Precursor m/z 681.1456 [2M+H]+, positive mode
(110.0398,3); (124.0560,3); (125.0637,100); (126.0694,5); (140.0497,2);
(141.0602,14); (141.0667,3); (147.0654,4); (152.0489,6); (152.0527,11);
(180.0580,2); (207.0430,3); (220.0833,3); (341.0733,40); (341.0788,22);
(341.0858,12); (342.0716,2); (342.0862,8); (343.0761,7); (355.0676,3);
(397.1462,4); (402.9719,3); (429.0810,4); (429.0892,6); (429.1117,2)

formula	C15H14F2N2O3S
fragments	124.0560 C7H7FN+
rdbe	9
smiles	CC(=O)Nc1cc(S(=O)(=O)Nc2cc(F)ccc2C)ccc1F
instrument	Bruker timsTOF Pro 2
collision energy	20/40/60 eV combined
ccs	238.0
